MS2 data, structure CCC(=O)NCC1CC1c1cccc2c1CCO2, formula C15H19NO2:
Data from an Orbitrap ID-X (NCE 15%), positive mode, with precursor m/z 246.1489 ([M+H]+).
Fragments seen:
msms = {
    70.0651: (6, "C4H8N+"),
    86.0600: (2, "C4H8NO+"),
    126.0913: (2, "C7H12NO+"),
    131.0491: (4, "C9H7O+"),
    173.0961: (100, "C12H13O+"),
    190.1226: (35, "C12H16NO+"),
    246.1487: (24, "C15H20NO2+")
}
